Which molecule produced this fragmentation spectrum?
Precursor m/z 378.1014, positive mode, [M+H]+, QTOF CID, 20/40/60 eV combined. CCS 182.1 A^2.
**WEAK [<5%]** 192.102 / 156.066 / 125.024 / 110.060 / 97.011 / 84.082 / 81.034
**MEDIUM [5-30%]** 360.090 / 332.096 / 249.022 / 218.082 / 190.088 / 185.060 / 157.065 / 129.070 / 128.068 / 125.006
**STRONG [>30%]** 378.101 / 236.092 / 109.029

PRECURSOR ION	C18H20NO6S+
FRAGMENTS	360.090 C18H18NO5S+, 236.092 C12H14NO4+, 109.029 C6H5O2+
DIAGNOSTIC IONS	84.082 = tetrahydropyridinium (piperidine type)
FORMULA	C18H19NO6S
RDBE	10
SMILES	O=C(O)C1CCCN(C(=O)c2occc2CS(=O)(=O)c2ccccc2)C1
